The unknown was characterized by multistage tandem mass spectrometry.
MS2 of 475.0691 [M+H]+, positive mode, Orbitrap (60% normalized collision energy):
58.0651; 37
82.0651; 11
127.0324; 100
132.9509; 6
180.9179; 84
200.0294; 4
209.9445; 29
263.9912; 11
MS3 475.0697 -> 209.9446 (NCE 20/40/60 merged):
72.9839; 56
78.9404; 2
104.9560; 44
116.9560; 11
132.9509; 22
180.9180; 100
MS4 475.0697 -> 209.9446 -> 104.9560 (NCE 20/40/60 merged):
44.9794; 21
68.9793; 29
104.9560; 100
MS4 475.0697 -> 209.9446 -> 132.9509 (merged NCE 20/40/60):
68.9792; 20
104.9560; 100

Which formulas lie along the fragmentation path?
C18H24ClN4O3S3+ -(C13H19N3OS)-> C5H5ClNO2S2+
formula	C18H23ClN4O3S3
smiles	CCN1CCc2nc(NC(=O)C3CCN(S(=O)(=O)c4ccc(Cl)s4)CC3)sc2C1
